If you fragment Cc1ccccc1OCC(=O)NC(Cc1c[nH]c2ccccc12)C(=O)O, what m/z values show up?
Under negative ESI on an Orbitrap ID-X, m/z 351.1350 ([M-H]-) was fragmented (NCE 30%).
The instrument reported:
41.998  0.049
70.029  0.033
72.008  0.029
74.024  0.023
106.065  0.040
107.049  1.000
113.011  0.032
114.019  0.634
116.050  0.084
120.081  0.066
157.076  0.091
159.091  0.025
164.070  0.144
199.086  0.034
203.081  0.173
222.075  0.155
243.076  0.081
351.133  0.045
